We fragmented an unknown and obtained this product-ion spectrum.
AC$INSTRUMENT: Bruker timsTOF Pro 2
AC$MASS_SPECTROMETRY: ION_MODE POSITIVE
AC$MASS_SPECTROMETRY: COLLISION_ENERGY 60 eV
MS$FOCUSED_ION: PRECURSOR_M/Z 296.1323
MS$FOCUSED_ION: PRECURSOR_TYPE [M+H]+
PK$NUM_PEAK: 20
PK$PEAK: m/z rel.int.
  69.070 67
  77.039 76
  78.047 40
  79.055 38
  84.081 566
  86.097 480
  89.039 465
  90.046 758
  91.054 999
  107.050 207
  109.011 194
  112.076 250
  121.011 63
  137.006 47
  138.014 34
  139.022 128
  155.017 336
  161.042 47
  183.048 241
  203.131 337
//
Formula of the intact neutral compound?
C15H21NO3S
Give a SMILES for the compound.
CCS(=O)(=O)c1cccc(CC(=O)N2CCCCC2)c1
